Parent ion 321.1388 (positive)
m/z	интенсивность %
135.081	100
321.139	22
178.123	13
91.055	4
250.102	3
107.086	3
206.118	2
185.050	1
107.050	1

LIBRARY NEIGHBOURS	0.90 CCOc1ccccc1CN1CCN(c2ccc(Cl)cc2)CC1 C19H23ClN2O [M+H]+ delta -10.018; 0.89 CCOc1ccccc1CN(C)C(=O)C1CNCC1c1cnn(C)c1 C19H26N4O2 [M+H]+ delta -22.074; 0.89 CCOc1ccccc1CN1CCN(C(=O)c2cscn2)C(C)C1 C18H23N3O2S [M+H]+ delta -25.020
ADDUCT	[M+H]+
FORMULA	C15H20N4O2S
PRECURSOR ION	C15H21N4O2S+
DIAGNOSTIC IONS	91.055 = benzyl/tropylium
SMILES	O(CC)c1ccccc1CN(C)CC(=O)Nc1nnc(C)s1
INSTRUMENT	Bruker timsTOF Pro 2
COLLISION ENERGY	20 eV
CCS	175.0
